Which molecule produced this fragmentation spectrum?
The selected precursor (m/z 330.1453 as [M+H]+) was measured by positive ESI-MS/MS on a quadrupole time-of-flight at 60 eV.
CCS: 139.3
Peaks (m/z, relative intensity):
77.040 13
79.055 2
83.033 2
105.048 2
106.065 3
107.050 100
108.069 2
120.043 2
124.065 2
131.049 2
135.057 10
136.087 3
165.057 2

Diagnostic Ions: 107.050 = hydroxybenzyl, 77.040 = phenyl
Formula: C17H19N3O4
Groups: carboxylic acid; amide; benzene ring; pyrimidine
Smiles: Cc1ncc(C(=O)N(C)Cc2ccc(OCC(=O)O)cc2)c(C)n1
